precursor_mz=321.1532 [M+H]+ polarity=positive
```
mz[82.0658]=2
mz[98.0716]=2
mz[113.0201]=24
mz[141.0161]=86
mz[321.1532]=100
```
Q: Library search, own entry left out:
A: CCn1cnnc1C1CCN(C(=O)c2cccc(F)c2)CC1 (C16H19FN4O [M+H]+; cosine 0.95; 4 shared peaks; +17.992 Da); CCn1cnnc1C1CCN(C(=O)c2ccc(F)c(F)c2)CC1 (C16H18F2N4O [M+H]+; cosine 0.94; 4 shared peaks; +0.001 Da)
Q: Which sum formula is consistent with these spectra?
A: C16H18F2N4O
Q: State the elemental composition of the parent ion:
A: C16H19F2N4O+
Q: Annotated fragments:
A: 141.0161 C7H3F2O+; 113.0201 C6H3F2+
Q: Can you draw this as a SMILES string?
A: CCn1cnnc1C1CCN(C(=O)c2cc(F)ccc2F)CC1
Q: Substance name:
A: 1-(2,5-difluorobenzoyl)-4-(4-ethyl-4H-1,2,4-triazol-3-yl)piperidine
Q: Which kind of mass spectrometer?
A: Bruker timsTOF Pro 2
Q: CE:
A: stepped 20/40/60 eV
Q: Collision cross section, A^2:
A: 169.9
